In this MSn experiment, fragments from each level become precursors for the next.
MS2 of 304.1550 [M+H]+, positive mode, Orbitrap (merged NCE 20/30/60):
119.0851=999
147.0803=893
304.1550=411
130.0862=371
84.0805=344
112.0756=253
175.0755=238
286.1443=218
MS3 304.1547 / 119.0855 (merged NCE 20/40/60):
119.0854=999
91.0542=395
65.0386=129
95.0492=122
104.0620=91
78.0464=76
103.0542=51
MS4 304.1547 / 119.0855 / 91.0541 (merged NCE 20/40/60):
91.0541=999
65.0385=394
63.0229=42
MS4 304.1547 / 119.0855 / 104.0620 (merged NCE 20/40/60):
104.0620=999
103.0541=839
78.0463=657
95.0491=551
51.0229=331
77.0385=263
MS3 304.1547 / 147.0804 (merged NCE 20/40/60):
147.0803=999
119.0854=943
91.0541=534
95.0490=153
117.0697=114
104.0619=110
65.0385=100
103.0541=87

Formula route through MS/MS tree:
C17H22NO4+, minus C8H11NO4 gives C9H11+, minus C2H4 gives C7H7+
C17H22NO4+, minus C8H11NO4 gives C9H11+, minus CH3 gives C8H8+
C17H22NO4+, minus C7H11NO3 gives C10H11O+
Neutral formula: C17H21NO4. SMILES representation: Cc1cc2c(cc1C)OC(C(=O)N1CCCC(C(=O)O)C1)C2.
